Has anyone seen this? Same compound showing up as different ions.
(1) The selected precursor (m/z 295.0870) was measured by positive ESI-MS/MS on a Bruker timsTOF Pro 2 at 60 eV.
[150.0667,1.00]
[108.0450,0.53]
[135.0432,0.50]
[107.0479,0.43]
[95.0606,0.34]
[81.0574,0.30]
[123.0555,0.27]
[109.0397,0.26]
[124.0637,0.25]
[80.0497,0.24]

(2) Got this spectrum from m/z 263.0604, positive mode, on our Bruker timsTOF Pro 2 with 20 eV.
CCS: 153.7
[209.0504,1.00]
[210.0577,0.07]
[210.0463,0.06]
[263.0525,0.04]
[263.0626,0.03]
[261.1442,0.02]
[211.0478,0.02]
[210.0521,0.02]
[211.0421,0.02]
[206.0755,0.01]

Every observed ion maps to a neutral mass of 294.0797 from 295.0870 as [M+H]+; 294.0793 from 263.0604 as [M+H-CH3OH]+.
{"formula": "C12H14N4O3S", "fragments": "from the [M+H-CH3OH]+ precursor, 209.0504 C8H9N4OS+", "smiles": "O(C)C(=O)CCSc1nncn1-c1ccc(OC)nc1", "name": "methyl 3-{[4-(6-methoxypyridin-3-yl)-4H-1,2,4-triazol-3-yl]sulfanyl}propanoate"}
